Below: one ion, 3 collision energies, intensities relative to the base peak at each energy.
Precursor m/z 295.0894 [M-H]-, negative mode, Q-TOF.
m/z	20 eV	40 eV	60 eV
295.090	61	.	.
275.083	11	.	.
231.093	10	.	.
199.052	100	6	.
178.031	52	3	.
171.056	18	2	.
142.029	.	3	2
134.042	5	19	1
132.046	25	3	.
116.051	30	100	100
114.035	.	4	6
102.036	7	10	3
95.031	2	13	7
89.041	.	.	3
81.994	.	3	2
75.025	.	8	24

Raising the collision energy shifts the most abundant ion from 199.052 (C11H7N2O2-) to 116.051 (C8H6N-).
Question: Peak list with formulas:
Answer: 275.083 C17H11N2O2-; 199.052 C11H7N2O2-; 178.031 C9H5FNO2-; 171.056 C10H7N2O-; 134.042 C8H5FN-; 132.046 C8H6NO-; 116.051 C8H6N-; 95.031 C6H4F-
Question: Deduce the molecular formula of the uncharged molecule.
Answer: C17H13FN2O2
Question: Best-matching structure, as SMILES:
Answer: C#Cc1cccc(NC(=O)CNC(=O)c2ccccc2F)c1
